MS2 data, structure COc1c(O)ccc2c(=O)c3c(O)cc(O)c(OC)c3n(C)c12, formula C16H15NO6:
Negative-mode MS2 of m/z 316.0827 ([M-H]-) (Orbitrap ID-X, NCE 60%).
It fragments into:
<productMz>102.056 125.097 128.035 171.032 196.040 199.027 214.050 216.030 227.022 240.029 241.013 243.017 256.024 257.032 258.040 268.024 269.008 270.016 271.011 286.034</productMz>
<height>0.07 0.04 0.04 0.03 0.03 0.18 0.14 0.03 0.05 0.08 0.03 0.40 0.02 0.06 0.18 0.12 0.06 0.02 1.00 0.21</height>
<ion>"" "" "" "" "" "" "" "" "" "C13H6NO4-" "" "" "C13H6NO5-" "C13H7NO5-" "C13H8NO5-" "C14H6NO5-" "C14H5O6-" "C14H6O6-" "" "C14H8NO6-"</ion>
